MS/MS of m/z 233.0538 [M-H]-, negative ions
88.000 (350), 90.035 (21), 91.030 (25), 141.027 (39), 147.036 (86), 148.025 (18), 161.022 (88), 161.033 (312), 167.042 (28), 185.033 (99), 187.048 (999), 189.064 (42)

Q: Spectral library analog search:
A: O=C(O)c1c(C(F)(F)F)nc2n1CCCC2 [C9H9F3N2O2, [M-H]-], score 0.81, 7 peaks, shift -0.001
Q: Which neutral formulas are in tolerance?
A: C14H12ClF (-0.3 ppm), C7H14N4OS2 (+0.7 ppm), C7H6N8O2 (-1.3 ppm), C9H9F3N2O2 (-2.3 ppm), C10H13F2O2P (-4.5 ppm); 6 CHNOPSFCl formulas within 5 ppm
Q: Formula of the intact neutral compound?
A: C9H9F3N2O2
Q: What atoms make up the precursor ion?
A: C9H8F3N2O2-
Q: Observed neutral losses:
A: CH2O2 (formic acid (or H2O + CO)) to 187.048
Q: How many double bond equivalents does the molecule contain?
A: 5
Q: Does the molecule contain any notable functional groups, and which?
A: carboxylic acid, imidazole, trifluoromethyl
Q: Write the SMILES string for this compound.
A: O=C(O)C1CCCn2cc(C(F)(F)F)nc21
Q: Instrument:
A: Orbitrap ID-X, MSn scans merged into one pseudo-MS2
Q: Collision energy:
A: NCE 15/20/40/60 merged
